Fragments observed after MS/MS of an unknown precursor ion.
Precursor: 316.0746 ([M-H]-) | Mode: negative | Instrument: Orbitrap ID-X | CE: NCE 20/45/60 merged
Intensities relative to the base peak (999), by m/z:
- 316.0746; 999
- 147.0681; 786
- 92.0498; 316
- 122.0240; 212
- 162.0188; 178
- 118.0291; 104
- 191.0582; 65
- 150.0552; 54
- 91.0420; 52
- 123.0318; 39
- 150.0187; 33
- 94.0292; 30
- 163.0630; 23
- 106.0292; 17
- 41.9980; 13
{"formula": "C17H16ClNO3", "groups": "ester; amide; benzene ring; aryl chloride", "smiles": "CCC(=O)Nc1ccc(C(=O)OCc2ccccc2Cl)cc1", "name": "2-chlorobenzyl 4-(propionylamino)benzoate"}
